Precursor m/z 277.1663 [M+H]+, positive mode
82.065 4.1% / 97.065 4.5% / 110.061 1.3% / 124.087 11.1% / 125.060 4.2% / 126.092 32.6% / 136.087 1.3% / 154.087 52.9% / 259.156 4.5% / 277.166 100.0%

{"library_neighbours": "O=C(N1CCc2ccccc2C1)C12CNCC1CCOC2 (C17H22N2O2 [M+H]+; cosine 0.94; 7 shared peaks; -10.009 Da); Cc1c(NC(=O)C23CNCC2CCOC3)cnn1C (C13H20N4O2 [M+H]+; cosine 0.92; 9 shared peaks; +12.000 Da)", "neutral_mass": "276.1586", "candidate_formulas": "C14H20N4O2 (+1.4 ppm), C11H21FN4O3 (-2.7 ppm), C14H28OS2 (+3.1 ppm), C9H21ClN8 (+4.5 ppm), C13H24O6 (+6.3 ppm); 8 CHNOPSFCl formulas within 10 ppm", "formula": "C14H20N4O2", "smiles": "CCc1ncc(NC(=O)C23CNCC2CCOC3)cn1", "instrument": "Bruker timsTOF Pro 2", "collision_energy": "20 eV", "ccs": "174.7"}
